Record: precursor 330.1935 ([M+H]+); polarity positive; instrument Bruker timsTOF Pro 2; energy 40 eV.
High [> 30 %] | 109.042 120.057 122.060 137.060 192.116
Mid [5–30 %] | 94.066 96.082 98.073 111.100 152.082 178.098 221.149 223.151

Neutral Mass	329.1852
Precursor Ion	C17H24N5O2+
Fragments	178.098 C9H12N3O+, 152.082 C7H10N3O+, 122.060 C7H8NO+, 120.057 C6H6N3+, 96.082 C6H10N+, 94.066 C6H8N+
Formula	C17H23N5O2
Rdbe	9
Groups	amide, methoxy, aniline nitrogen, pyrrolidine, pyrimidine
Name	N-{[(2R,4R)-4-methoxy-1-(pyrimidin-4-yl)pyrrolidin-2-yl]methyl}-1,3-dimethyl-1H-pyrrole-2-carboxamide
Smiles	COC1CC(CNC(=O)c2c(C)ccn2C)N(c2ccncn2)C1
